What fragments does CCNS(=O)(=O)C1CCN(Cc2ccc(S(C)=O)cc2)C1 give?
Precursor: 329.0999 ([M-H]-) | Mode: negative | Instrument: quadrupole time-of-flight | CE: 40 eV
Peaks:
strong, 30-100%: 108.0129 165.0256 206.0645
medium, 5-30%: 64.9706 150.0015 164.0174 174.0923
weak, 0-5%: 63.9630
CCS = 182.2
